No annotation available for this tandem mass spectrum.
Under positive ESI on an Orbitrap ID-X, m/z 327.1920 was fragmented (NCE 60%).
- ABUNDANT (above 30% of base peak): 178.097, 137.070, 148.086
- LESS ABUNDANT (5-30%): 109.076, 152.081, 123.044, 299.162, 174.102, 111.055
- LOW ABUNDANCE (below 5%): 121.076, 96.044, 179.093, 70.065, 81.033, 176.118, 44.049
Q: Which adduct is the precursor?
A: [M+H]+
Q: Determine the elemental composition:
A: C17H22N6O
Q: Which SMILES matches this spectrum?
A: COc1cc(N2CCN(c3cc(C4CCC4)ncn3)CC2)ncn1
